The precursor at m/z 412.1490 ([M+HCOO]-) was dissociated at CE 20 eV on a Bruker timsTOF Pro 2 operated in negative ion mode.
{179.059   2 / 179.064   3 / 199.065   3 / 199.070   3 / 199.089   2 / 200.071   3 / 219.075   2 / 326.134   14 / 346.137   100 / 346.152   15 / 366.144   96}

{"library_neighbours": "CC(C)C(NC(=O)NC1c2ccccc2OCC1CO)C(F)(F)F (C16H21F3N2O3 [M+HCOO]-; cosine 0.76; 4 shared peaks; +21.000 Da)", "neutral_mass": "367.1508", "formula": "C18H20F3N3O2", "precursor_ion": "C19H21F3N3O4-", "fragments": "366.144 C18H19F3N3O2-; 346.137 C18H18F2N3O2-", "neutral_losses": "CH2O2 (formic acid from the adduct) to 366.144", "name": "N-[(4-acetamidophenyl)methyl]-2,5-dimethyl-1-(2,2,2-trifluoroethyl)-1H-pyrrole-3-carboxamide", "smiles": "CC(=O)Nc1ccc(CNC(=O)c2cc(C)n(CC(F)(F)F)c2C)cc1"}
